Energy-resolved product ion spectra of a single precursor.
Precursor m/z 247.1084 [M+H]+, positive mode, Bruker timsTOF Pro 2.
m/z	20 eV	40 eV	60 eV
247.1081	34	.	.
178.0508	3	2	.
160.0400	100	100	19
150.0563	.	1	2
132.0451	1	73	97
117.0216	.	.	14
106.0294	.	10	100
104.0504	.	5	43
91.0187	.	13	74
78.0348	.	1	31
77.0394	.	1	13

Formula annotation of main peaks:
160.0400 C9H6NO2+; 132.0451 C8H6NO+; 117.0216 C7H3NO+; 104.0504 C7H6N+; 78.0348 C5H4N+; 77.0394 C6H5+
Formula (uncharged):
C13H14N2O3
Annotated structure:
Cc1nc2c(C(=O)N3CC(C)(O)C3)cccc2o1
